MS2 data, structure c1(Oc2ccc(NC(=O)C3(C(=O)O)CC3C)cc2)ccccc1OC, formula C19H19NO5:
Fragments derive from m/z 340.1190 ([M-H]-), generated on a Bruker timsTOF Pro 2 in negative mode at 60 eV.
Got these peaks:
78.0339, 8.7%; 106.0286, 7.6%; 107.0371, 100.0%; 108.0205, 7.9%; 109.0292, 2.0%; 118.0290, 3.0%; 134.0247, 37.8%; 170.0599, 2.7%; 199.0624, 3.4%; 226.0506, 5.0%
